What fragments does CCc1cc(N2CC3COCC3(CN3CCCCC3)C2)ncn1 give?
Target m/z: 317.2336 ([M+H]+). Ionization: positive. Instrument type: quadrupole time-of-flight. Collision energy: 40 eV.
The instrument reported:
m/z (Th)	70.065	96.081	98.097	109.076	124.076	126.092	136.087	138.104	150.103	188.119	189.126	202.134	220.145	232.145	317.234
rel_int	0.02	0.02	1.00	0.31	0.03	0.07	0.08	0.02	0.11	0.02	0.03	0.02	0.17	0.11	0.98
ion	C4H8N+	C6H10N+	C6H12N+	C6H9N2+	C7H10NO+	C7H12NO+	C7H10N3+	C7H12N3+	C8H12N3+	C11H14N3+	-	C12H16N3+	C12H18N3O+	C13H18N3O+	C18H29N4O+
Collision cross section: 180.3
